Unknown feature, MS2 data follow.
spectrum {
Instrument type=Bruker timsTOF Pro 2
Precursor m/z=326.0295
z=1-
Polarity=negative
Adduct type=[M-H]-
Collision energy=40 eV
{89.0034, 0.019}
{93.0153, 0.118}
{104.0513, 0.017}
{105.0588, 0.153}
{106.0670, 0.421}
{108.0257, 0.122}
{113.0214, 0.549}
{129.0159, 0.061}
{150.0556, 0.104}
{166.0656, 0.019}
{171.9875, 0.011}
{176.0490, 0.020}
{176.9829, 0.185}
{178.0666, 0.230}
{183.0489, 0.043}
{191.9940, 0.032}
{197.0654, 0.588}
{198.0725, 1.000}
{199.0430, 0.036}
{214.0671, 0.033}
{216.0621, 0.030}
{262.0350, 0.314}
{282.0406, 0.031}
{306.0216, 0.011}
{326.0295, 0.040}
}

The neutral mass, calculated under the [M-H]- assumption, is 326.0295 + 1.0073 = 327.0368 Da.
Within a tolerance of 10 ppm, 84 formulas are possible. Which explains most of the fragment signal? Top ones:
C9H12ClF2N5O2S -0.2 ppm, 100%
C8H12F2N5O3PS +0.4 ppm, 100%
C14H11F2NO4S -2.8 ppm, 100%
Equal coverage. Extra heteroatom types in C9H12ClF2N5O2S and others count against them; C14H11F2NO4S stands (-2.8 ppm, RDBE 9).
Explained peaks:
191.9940 C6H4F2NO2S-, loss of C8H6O2
176.9829 C6H3F2O2S-, loss of C8H7NO2
150.0556 C8H8NO2-, loss of C6H2F2O2S
113.0214 C6H3F2-, loss of C8H7NO4S
105.0588 C7H7N-, loss of C7H3F2O4S
Spectrum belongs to 5-(2,4-difluorobenzenesulfonamido)-2-methylbenzoic acid (C14H11F2NO4S); structure given as Cc1ccc(NS(=O)(=O)c2ccc(F)cc2F)cc1C(=O)O.
